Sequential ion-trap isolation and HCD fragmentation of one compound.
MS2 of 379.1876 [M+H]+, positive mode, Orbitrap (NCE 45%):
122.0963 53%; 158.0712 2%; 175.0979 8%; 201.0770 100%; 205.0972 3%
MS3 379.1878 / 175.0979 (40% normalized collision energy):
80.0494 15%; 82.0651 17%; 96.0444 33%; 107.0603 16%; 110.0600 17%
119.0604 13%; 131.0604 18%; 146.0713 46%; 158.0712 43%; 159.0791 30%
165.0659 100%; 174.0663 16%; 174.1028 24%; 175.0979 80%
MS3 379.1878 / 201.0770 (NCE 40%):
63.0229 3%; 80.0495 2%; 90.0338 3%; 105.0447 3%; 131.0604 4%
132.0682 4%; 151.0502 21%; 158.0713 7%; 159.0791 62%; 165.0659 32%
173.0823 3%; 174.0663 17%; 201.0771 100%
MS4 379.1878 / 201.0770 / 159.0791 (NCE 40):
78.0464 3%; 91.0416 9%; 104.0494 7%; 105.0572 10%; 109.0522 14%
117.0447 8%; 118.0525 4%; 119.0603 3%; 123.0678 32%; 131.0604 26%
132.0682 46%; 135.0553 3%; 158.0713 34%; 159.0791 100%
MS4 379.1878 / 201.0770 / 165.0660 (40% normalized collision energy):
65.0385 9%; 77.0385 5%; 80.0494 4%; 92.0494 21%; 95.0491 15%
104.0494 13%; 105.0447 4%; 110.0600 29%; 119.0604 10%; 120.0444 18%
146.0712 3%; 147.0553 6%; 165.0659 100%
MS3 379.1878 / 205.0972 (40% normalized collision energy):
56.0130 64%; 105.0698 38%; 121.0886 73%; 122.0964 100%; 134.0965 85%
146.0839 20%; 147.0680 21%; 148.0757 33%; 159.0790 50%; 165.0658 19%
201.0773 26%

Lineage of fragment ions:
C20H23N6O2+, minus C11H12N2O2 gives C9H11N4+
C20H23N6O2+, minus C10H14N2O gives C10H9N4O+, minus CNO gives C9H9N3+
C20H23N6O2+, minus C9H10N4 gives C11H13N2O2+
1. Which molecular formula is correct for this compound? C20H22N6O2
2. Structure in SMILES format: Cc1cccc(C)c1NC(=O)CNC(=O)NCc1ccnc(-n2ccnc2)c1
